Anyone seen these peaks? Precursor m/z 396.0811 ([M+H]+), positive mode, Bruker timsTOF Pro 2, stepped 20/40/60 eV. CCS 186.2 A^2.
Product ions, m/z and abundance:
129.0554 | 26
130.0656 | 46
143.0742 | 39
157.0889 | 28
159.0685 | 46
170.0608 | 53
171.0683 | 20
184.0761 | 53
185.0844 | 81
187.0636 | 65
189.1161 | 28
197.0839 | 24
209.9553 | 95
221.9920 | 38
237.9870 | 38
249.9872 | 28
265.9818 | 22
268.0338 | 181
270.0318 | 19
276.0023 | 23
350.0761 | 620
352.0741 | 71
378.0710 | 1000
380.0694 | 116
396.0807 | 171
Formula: C18H22BrNO4
Smiles: O=C(CC(C)CC(=O)O)N1CC2(CCOCC2)c2ccc(Br)cc21
